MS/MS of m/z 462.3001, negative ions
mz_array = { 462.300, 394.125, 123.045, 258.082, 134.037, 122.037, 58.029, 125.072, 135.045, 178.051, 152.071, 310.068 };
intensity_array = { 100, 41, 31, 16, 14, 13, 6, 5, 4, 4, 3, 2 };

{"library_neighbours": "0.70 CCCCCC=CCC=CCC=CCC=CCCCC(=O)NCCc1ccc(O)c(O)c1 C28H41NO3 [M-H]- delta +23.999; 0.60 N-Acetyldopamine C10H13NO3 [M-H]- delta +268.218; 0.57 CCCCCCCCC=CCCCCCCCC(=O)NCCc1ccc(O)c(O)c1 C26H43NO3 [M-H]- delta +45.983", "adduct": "[M-H]-", "formula": "C30H41NO3", "precursor_ion": "C30H40NO3-", "smiles": "CCC=CCC=CCC=CCC=CCC=CCC=CCCC(=O)NCCc1ccc(O)c(O)c1", "name": "dopamine-C22:6", "instrument": "Orbitrap ID-X", "collision_energy": "stepped or merged NCE 20/45/60"}
